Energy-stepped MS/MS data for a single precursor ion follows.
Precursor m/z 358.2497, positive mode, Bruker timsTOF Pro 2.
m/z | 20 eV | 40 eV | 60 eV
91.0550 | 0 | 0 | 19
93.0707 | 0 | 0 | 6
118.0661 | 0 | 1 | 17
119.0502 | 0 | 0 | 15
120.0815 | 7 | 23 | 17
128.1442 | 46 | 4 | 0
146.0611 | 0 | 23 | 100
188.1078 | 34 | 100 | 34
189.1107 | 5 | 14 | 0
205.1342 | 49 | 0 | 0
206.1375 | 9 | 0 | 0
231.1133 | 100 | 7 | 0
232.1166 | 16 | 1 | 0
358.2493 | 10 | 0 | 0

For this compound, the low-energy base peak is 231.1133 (C13H15N2O2+) and the high-energy base peak is 146.0611 (C9H8NO+).
Name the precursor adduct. [M+H]+
Chemical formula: C21H31N3O2
Give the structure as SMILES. CC1CCC(NC(=O)NCCCC(=O)N2Cc3ccccc3C2)CC1C
Identify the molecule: 3-[4-(2,3-dihydro-1H-isoindol-2-yl)-4-oxobutyl]-1-(3,4-dimethylcyclohexyl)urea
